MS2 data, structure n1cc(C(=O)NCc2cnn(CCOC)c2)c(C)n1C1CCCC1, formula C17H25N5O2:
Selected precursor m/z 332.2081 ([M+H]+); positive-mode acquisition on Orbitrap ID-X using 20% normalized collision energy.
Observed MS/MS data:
127.086; 100.0 (C6H11N2O+) / 139.086; 30.2 (C7H11N2O+) / 177.102; 15.1 (C10H13N2O+) / 206.129; 14.9 (C11H16N3O+) / 209.109; 3.0 / 332.207; 5.7 (C17H26N5O2+)
